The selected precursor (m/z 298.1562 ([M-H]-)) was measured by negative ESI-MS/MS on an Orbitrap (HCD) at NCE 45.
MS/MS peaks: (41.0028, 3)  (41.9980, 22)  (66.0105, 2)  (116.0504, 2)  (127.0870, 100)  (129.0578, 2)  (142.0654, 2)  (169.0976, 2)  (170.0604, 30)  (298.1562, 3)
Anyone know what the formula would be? C17H21N3O2
Please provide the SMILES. NC(=O)C1CCCCN1C(=O)CCc1ccc2[nH]ccc2c1
